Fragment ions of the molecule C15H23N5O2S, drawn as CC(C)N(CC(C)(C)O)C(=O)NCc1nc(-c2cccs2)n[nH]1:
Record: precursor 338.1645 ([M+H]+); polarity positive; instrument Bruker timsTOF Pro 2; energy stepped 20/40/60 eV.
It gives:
164.028:999[C7H6N3S+] 132.139:872[C7H18NO+] 114.128:628[C7H16N+] 181.055:549[C7H9N4S+] 207.034:541[C8H7N4OS+] 110.006:517 320.154:393[C15H22N5OS+] 98.061:335[C5H8NO+] 158.118:214[C8H16NO2+] 72.081:188[C4H10N+] 116.071:107[C5H10NO2+] 338.165:100[C15H24N5O2S+]
CCS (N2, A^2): 183.6
